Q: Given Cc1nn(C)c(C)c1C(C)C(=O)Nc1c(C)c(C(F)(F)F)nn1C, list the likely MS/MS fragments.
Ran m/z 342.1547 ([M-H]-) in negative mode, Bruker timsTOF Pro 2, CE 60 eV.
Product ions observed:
strong (>30%): 163.0369
medium (5-30%): 143.0295 178.0605
weak (<5%): 68.9960 176.0452 190.0239
